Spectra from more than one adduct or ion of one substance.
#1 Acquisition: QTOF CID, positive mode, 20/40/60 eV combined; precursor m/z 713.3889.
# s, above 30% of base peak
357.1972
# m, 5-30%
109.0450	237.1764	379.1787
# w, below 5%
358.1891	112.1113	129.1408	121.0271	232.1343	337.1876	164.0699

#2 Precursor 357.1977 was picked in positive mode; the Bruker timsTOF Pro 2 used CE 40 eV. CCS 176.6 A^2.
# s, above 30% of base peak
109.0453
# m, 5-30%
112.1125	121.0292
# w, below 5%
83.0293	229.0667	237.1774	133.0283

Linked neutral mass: 356.1908 from 713.3889 as [2M+H]+, 356.1904 from 357.1977 as [M+H]+
{"formula": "C21H25FN2O2", "fragments": "from the [2M+H]+ precursor, 357.1972 C21H26FN2O2+, 112.1113 C7H14N+, 109.0450 C7H6F+", "smiles": "CC(N)C1CCCN(C(=O)c2ccccc2OCc2ccc(F)cc2)C1"}
